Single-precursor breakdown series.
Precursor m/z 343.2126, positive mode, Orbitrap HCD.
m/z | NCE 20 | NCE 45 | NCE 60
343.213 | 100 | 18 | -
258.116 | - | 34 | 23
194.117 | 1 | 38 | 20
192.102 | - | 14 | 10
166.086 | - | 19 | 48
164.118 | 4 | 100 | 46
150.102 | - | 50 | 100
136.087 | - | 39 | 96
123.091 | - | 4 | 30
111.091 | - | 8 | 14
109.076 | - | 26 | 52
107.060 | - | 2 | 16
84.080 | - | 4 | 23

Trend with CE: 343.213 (C19H27N4O2+) dominant early, 150.102 (C8H12N3+) dominant late.
ADDUCT: [M+H]+
FRAGMENTS: 194.117 C11H16NO2+; 192.102 C11H14NO2+; 166.086 C9H12NO2+; 164.118 C9H14N3+; 150.102 C8H12N3+; 136.087 C7H10N3+; 109.076 C6H9N2+; 107.060 C6H7N2+
FORMULA: C19H26N4O2
SMILES: COc1cc(OC)cc(N2CCCN(c3cc(C)nc(C)n3)CC2)c1
